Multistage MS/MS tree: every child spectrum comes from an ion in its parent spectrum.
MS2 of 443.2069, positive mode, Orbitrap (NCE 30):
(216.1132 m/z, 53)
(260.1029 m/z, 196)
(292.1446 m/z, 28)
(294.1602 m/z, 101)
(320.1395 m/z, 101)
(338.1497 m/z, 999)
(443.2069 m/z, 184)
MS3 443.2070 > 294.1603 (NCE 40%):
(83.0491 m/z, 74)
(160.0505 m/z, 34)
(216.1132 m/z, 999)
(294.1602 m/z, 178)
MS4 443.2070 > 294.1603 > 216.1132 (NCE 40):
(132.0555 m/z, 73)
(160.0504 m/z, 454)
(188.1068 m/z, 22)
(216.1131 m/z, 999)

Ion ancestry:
C26H27N4O3+ -(C8H7NO2)-> C18H20N3O+ -(C6H6)-> C12H14N3O+
ADDUCT	[M+H]+
FORMULA	C26H26N4O3
SMILES	N(C(=O)c1cnn2c1NC1=C(C(=O)CC(C)(C)C1)C2c1ccccc1)c1cccc(OC)c1
